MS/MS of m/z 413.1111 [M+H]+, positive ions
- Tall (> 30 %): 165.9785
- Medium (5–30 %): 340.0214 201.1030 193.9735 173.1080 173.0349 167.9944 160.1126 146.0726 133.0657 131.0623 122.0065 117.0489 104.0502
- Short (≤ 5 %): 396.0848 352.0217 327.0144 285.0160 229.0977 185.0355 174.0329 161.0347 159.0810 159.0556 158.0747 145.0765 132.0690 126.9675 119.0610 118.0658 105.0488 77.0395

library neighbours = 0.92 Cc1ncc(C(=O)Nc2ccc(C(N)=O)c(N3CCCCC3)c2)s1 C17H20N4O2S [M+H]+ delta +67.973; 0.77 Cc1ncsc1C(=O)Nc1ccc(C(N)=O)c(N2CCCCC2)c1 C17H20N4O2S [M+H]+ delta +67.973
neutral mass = 412.1028
candidate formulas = C14H19F3N4O5S (+2.4 ppm), C20H20N4O2S2 (+2.6 ppm), C12H18F6N4O3S (+8.4 ppm), C17H21ClF4N2OS (+9.5 ppm); 246 CHNOPSFCl formulas within 10 ppm
formula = C20H20N4O2S2
fragments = 340.0214 C16H10N3O2S2+; 201.1030 C12H13N2O+; 193.9735 C8H4NOS2+; 173.1080 C11H13N2+; 173.0349 C9H5N2O2+; 167.9944 C7H6NS2+; 165.9785 C7H4NS2+; 104.0502 C7H6N+
name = N-[4-carbamoyl-3-(piperidin-1-yl)phenyl]-2-(thiophen-3-yl)-1,3-thiazole-5-carboxamide
smiles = NC(=O)c1ccc(NC(=O)c2cnc(-c3ccsc3)s2)cc1N1CCCCC1
instrument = Bruker timsTOF Pro 2
collision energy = 60 eV
ccs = 212.8
